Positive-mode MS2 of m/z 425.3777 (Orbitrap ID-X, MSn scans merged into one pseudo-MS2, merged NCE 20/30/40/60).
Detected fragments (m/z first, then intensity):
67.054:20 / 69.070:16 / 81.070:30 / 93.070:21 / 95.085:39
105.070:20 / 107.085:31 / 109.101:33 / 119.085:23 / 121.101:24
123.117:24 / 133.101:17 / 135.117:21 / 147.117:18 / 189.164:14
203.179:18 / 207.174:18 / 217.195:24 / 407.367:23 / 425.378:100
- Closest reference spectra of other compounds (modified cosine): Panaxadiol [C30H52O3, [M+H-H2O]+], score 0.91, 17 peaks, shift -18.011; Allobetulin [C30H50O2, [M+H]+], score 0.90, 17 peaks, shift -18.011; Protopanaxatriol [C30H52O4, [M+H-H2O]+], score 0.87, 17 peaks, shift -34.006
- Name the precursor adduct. [M+H-2H2O]+
- Provide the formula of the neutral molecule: C30H52O3
- Main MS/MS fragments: 217.195 C16H25+, 123.117 C9H15+, 121.101 C9H13+, 119.085 C9H11+, 109.101 C8H13+, 107.085 C8H11+, 95.085 C7H11+, 81.070 C6H9+
- Assign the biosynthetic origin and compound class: Terpenoids / Triterpenoids
- Which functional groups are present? alcohol; steroid-type tetracycle; prenyl
- Any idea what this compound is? Protopanaxadiol
- Identify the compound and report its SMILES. CC(C)=CCCC(C)(O)C1CCC2(C)C1C(O)CC1C3(C)CCC(O)C(C)(C)C3CCC12C
- Which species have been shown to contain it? Betula pendula, Betula platyphylla and others
